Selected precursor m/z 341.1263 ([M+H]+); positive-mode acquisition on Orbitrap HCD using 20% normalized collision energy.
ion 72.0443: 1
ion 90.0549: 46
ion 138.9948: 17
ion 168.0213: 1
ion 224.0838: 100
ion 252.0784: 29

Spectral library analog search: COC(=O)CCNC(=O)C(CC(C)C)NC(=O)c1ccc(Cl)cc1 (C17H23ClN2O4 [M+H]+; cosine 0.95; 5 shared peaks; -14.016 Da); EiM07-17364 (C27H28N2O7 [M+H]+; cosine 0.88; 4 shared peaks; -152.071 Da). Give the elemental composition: C16H21ClN2O4. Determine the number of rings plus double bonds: 7. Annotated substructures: carboxylic acid, amide, benzene ring, aryl chloride. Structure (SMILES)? CC(C)CC(NC(=O)c1ccc(Cl)cc1)C(=O)NCCC(=O)O.
